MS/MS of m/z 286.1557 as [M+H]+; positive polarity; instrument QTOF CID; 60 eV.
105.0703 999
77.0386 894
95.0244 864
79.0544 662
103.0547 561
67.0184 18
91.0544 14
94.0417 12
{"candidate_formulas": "C7H21FN7O2P (+2.1 ppm), C16H19N3O2 (+2.4 ppm), C10H21F2N3O4 (-5.6 ppm), C9H24FN5S2 (+9.5 ppm); 20 CHNOPSFCl formulas within 10 ppm", "formula": "C16H19N3O2", "fragments": "105.0703 C8H9+, 103.0547 C8H7+, 95.0244 C4H3N2O+, 79.0544 C6H7+, 77.0386 C6H5+", "smiles": "c1cc(C(=O)N(CCc2ccccc2)C2CCOC2)n[nH]1"}
